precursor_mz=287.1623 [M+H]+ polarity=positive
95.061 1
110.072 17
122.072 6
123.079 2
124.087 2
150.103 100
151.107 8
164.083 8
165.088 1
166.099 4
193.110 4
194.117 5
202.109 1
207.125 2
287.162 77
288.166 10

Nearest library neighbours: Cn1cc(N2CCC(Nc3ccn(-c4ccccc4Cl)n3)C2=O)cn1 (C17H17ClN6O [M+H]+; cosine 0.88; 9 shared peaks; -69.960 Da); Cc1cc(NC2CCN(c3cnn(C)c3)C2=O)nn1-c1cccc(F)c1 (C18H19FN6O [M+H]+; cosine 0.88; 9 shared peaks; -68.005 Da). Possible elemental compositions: C11H19FN6O2 (-1.1 ppm), C14H18N6O (+2.8 ppm), C13H23ClN4O (-3.5 ppm); 20 CHNOPSFCl formulas within 10 ppm. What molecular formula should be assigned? C14H18N6O. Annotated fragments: 164.083 C8H10N3O+, 150.103 C8H12N3+, 110.072 C5H8N3+. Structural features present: lactam; tertiary amine; pyrazole. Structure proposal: CN(Cc1cnccn1)C1CCN(c2cnn(C)c2)C1=O. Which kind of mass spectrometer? Bruker timsTOF Pro 2. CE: 20 eV. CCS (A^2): 168.1.
